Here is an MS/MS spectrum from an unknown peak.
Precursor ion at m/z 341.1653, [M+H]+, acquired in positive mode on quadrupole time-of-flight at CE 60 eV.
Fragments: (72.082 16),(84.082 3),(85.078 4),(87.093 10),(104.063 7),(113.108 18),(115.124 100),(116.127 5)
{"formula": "C15H24N4O3S", "smiles": "CCN1CCN(C(=O)NCc2ccc(CS(N)(=O)=O)cc2)CC1"}
